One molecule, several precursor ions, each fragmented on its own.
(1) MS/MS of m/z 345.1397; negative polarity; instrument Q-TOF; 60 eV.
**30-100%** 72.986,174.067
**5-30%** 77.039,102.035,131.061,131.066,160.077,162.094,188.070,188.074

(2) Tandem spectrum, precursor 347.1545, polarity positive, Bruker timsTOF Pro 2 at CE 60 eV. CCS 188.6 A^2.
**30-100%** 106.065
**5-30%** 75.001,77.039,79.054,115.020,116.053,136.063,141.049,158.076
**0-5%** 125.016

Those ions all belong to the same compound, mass 346.1470 from 345.1397 as [M-H]-, 346.1472 from 347.1545 as [M+H]+.
What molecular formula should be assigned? C17H22N4O2S
For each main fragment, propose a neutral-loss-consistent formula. from the [M+H]+ precursor, 158.076 C6H12N3S+, 141.049 C6H9N2S+, 106.065 C7H8N+, 79.054 C6H7+, 77.039 C6H5+
Inferred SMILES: CCC(=O)NC(C(=O)Nc1nnc(CC(C)C)s1)c1ccccc1
